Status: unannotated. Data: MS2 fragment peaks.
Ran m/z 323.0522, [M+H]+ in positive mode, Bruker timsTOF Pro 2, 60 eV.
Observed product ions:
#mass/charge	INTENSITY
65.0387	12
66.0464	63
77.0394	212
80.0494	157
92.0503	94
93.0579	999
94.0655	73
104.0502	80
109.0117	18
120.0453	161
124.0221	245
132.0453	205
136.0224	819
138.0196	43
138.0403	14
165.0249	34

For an [M+H]+ ion, the uncharged species has mass 323.0522 - 1.0073 = 322.0449 Da.
99 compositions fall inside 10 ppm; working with C14H14N2O3S2 (+1.1 ppm; RDBE 9).
Peak-by-peak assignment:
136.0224 C7H6NS+, loss of C7H9NO3S
124.0221 C6H6NS+, loss of C8H9NO3S
93.0579 C6H7N+, loss of C8H8NO3S2
92.0503 C6H6N+, loss of C8H9NO3S2
77.0394 C6H5+, loss of C8H10N2O3S2; phenyl
Cleaved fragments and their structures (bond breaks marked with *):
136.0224 *CSc1ccccc1N*
124.0221 *Nc1ccccc1S*
93.0579 *Nc1ccccc1*
92.0503 *Nc1ccccc1*
Pretty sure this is NC(=O)CSc1ccccc1NS(=O)(=O)c1ccccc1 - formula checks out as C14H14N2O3S2.
